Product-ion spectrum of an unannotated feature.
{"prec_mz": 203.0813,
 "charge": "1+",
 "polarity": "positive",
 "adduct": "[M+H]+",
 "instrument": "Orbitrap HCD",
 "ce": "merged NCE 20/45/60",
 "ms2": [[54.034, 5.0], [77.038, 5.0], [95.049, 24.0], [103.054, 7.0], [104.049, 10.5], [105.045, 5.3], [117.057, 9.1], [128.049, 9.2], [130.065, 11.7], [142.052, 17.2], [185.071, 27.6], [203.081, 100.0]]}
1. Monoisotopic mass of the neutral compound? 202.0742
2. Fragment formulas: 185.071 C11H9N2O+; 142.052 C9H6N2+; 128.049 C9H6N+
3. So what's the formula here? C11H10N2O2
4. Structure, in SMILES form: Cc1cn(-c2ccccc2)nc1C(=O)O
